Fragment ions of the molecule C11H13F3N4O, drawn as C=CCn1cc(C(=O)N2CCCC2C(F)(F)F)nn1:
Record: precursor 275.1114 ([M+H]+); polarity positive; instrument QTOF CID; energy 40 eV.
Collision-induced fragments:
strong (>30%): 164.0689 138.0530 [C5H7F3N+] 136.0508 [C6H6N3O+] 110.0602 108.0444 103.0353 [C5H5F2+] 82.0648 [C5H8N+] 80.0492 [C5H6N+]
medium (5-30%): 152.0680 122.0213 [C4H3F3N+] 77.0192 [C3H3F2+] 68.0492 [C4H6N+]
CCS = 154.6
